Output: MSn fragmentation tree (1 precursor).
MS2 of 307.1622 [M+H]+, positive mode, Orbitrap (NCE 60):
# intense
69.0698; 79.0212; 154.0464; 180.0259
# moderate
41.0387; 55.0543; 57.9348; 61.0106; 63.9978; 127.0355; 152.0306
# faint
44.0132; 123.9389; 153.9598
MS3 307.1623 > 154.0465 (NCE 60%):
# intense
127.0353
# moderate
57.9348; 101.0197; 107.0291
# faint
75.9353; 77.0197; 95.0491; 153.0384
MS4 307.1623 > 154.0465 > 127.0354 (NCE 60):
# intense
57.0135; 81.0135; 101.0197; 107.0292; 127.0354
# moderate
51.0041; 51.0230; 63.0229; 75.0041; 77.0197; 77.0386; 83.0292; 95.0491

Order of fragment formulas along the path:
C17H21F2N2O+ -(C9H15NO)-> C8H6F2N+ -(CHN)-> C7H5F2+
1. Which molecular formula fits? C17H20F2N2O
2. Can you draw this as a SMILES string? CC1(C)CCC(NC(=O)c2cc3c(F)cc(F)cc3[nH]2)CC1
